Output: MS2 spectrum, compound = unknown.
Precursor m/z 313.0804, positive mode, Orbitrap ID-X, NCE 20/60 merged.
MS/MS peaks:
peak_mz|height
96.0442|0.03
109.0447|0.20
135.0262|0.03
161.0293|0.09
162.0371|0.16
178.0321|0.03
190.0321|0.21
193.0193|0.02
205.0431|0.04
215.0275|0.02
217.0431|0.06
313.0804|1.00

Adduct [M+H]+ -> M = 313.0804 - 1.0073 = 312.0731 Da
Mass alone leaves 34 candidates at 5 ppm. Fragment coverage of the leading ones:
C9H9FN8O4 +0.1 ppm, 97%
C17H13FN2OS -0.4 ppm, 100%
C7H11F3N8OS +0.8 ppm, 100%
Candidates C17H13FN2OS and C7H11F3N8OS share identical fragment coverage; final call C17H13FN2OS (-0.4 ppm, RDBE 12).
Interpretation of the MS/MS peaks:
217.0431 C11H9N2OS+, loss of C6H5F
205.0431 C10H9N2OS+, loss of C7H5F
190.0321 C10H8NOS+, loss of C7H6FN
162.0371 C9H8NS+, loss of C8H6FNO
161.0293 C9H7NS+, loss of C8H7FNO
109.0447 C7H6F+, loss of C10H8N2OS; fluorobenzyl
The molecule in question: N-[(4-FLUOROPHENYL)METHYL]-6-(THIOPHEN-3-YL)PYRIDINE-3-CARBOXAMIDE (C17H13FN2OS), SMILES O=C(NCc1ccc(F)cc1)c1ccc(-c2ccsc2)nc1.
